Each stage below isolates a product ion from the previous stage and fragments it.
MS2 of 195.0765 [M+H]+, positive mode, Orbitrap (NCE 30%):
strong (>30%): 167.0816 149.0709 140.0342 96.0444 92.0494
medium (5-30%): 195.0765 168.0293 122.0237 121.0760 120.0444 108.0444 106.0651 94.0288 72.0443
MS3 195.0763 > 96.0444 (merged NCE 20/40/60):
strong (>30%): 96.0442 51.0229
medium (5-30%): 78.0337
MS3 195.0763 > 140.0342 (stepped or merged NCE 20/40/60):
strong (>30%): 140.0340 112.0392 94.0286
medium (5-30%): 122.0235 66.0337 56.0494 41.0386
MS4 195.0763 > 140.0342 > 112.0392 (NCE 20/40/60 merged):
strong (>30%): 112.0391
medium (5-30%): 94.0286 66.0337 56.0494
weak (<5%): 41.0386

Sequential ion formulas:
C9H11N2O3+ -(C4H5NO2)-> C5H6NO+
C9H11N2O3+ -(C3H5N)-> C6H6NO3+ -(CO)-> C5H6NO2+
Q: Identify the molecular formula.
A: C9H10N2O3
Q: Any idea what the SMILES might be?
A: c1ccc(C(=O)O)nc1C(=O)N(C)C
